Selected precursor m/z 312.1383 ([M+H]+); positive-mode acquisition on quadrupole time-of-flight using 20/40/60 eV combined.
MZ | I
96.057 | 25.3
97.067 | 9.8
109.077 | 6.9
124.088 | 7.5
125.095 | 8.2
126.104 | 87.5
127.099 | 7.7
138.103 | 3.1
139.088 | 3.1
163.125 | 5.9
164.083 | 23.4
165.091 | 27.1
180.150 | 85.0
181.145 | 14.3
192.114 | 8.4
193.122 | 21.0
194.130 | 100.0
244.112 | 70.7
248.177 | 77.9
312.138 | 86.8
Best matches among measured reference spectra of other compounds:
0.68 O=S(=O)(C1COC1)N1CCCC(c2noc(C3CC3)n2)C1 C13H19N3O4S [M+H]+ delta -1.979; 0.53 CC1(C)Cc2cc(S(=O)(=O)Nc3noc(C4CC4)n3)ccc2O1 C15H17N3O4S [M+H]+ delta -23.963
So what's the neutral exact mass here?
311.1304
So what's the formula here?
C14H21N3O3S
Annotated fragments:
244.112 C10H18N3O2S+, 194.130 C10H16N3O+, 192.114 C10H14N3O+, 164.083 C8H10N3O+, 126.104 C6H12N3+
Substructure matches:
sulfonamide, piperidine
SMILES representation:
C=CCCS(=O)(=O)N1CCCC(c2noc(C3CC3)n2)C1
